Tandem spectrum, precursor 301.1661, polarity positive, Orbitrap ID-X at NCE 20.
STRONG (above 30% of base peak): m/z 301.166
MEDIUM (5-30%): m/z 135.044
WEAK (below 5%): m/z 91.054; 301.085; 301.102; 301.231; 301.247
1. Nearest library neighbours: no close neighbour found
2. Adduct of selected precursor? [M+H]+
3. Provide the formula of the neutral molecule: C16H20N4O2
4. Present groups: amide, methoxy, benzene ring
5. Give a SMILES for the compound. C(=O)(c1cccc(OC)c1)N1CCn2c(nnc2C(C)C)C1
6. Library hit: 7-(3-METHOXYBENZOYL)-3-(PROPAN-2-YL)-5H,6H,7H,8H-[1,2,4]TRIAZOLO[4,3-A]PYRAZINE
